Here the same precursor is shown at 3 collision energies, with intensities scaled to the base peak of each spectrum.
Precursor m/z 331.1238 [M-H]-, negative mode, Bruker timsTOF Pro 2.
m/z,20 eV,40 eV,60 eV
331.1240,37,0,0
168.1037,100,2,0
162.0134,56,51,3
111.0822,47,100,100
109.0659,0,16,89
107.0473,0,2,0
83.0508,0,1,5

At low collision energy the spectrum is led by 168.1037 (C9H14NO2-); at high energy, 111.0822 (C7H11O-) takes over.
MolecularFormula: C16H20N4O2S
Deduced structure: c1ccnc(-c2ncc(C(=O)NCC3(C)CCCCC3O)s2)n1
